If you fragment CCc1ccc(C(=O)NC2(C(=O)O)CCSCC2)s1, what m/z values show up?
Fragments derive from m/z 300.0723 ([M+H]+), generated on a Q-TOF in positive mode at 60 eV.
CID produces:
Peak: 139.0217 / 100
Peak: 123.9983 / 52
Peak: 96.0036 / 51
Peak: 111.0270 / 14
Peak: 77.0397 / 13
Peak: 94.9959 / 6
Peak: 78.0471 / 6
Peak: 69.9883 / 2
Peak: 116.0534 / 2
CCS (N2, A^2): 166.0
